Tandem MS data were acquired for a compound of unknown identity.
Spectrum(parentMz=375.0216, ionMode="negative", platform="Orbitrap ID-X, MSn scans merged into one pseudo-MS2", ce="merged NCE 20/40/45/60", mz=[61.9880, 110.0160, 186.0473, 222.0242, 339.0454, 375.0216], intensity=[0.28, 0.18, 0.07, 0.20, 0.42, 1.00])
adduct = [M-H]-
neutral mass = 376.0294
precursor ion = C17H10Cl2FN4O-
fragments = 339.0454 C17H9ClFN4O-; 222.0242 C10H6ClFN3-; 110.0160 C4HFN3-
neutral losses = ClH (hydrogen chloride) to 339.0454
formula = C17H11Cl2FN4O
rdbe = 13
groups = amide; aniline nitrogen; benzene ring; pyrimidine; aryl fluoride; aryl chloride
smiles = O=C(Nc1ccccc1Cl)c1ccc(Nc2nc(Cl)ncc2F)cc1
